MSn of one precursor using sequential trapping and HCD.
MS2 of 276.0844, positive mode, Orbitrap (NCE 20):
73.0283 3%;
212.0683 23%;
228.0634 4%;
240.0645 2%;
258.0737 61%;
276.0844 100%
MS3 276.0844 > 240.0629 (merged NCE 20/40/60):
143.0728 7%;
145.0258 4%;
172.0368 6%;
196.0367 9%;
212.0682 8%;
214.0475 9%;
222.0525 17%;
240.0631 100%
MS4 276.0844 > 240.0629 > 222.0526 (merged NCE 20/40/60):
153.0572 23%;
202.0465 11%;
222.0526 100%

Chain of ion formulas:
C12H13F3NO3+ -(H4O2)-> C12H9F3NO+ -(H2O)-> C12H7F3N+
Precursor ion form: [M+H]+. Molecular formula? C12H12F3NO3. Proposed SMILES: O=C(O)c1cc(C(F)(F)F)ccc1N1CCOCC1.
